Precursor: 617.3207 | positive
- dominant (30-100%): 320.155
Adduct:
[2M+Na]+
Molecular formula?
C15H21F2N3O
Instrument:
Bruker timsTOF Pro 2
CE:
40 eV
CCS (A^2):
267.1
